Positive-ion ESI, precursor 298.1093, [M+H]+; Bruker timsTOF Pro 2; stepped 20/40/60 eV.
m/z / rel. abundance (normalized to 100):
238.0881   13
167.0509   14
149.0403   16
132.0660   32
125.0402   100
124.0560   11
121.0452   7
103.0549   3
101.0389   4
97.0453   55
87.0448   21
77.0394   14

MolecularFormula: C14H16FNO5. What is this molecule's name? 3-[(1,4-dioxan-2-yl)formamido]-3-(4-fluorophenyl)propanoic acid. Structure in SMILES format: O=C(O)CC(NC(=O)C1COCCO1)c1ccc(F)cc1.
